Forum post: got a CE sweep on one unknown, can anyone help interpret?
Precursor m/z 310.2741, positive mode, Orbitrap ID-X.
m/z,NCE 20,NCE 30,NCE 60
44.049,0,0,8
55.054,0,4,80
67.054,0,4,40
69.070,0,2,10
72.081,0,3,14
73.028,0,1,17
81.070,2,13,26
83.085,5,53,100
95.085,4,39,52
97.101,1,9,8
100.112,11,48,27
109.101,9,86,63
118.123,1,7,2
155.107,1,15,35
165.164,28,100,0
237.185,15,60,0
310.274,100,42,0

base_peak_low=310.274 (C19H36NO2+); base_peak_high=83.085 (C6H11+)
adduct: [M+H]+
fragments: 237.185 C15H25O2+, 165.164 C12H21+, 155.107 C9H15O2+, 109.101 C8H13+, 100.112 C6H14N+, 95.085 C7H11+, 83.085 C6H11+, 81.070 C6H9+
formula: C19H35NO2
class: Carboxylic acids and derivatives / Carboxylic acid derivatives
name: dicyclomine
smiles: CCN(CC)CCOC(=O)C1(C2CCCCC2)CCCCC1
